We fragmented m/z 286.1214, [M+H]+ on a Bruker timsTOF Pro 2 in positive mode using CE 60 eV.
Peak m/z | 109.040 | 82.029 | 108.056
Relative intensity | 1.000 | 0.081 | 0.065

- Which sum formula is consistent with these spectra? C12H19N3O3S
- Candidate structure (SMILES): Cc1c(C(=O)N(C)C2CS(=O)(=O)C2)cnn1C(C)C
- Compound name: N-(1,1-dioxo-1lambda6-thietan-3-yl)-N,5-dimethyl-1-(propan-2-yl)-1H-pyrazole-4-carboxamide
